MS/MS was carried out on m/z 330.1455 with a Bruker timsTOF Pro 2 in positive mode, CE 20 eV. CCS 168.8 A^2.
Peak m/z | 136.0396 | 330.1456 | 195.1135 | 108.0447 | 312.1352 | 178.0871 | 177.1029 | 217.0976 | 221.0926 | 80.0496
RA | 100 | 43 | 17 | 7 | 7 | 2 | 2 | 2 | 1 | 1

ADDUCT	[M+H]+
PRECURSOR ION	C17H20N3O4+
FORMULA	C17H19N3O4
RDBE	10
SMILES	c1ccn(CC(=O)NC2CCOC2c2ccc(OC)nc2)c(=O)c1
NAME	N-[(2R,3S)-2-(6-methoxypyridin-3-yl)oxolan-3-yl]-2-(2-oxo-1,2-dihydropyridin-1-yl)acetamide
